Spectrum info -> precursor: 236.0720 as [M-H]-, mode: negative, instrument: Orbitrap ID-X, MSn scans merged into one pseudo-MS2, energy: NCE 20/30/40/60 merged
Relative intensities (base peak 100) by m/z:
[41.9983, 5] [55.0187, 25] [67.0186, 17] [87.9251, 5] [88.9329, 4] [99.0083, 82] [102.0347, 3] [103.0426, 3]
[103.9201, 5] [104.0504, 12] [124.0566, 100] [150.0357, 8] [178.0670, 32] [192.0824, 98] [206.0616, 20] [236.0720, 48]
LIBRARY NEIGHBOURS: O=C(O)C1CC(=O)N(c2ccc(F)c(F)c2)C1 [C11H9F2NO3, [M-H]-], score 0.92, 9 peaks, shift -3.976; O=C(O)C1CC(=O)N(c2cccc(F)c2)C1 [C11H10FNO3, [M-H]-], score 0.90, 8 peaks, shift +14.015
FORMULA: C12H12FNO3
SMILES: Cc1ccc(N2CC(C(=O)O)CC2=O)cc1F
